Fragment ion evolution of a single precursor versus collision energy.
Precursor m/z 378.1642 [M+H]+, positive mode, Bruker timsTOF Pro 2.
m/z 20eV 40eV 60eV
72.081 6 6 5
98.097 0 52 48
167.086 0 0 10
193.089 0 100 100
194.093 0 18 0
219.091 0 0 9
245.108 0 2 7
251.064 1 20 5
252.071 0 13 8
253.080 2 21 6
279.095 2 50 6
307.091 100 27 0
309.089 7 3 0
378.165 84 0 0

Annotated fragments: 307.091 C18H15N2OS+; 279.095 C17H15N2S+; 253.080 C15H13N2S+; 252.071 C15H12N2S+; 251.064 C15H11N2S+; 98.097 C6H12N+
Which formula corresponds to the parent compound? C22H23N3OS
Predicted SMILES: c1ccccc1-c1nc(SC(C)C(=O)N2CCCC2)[nH]c1-c1ccccc1
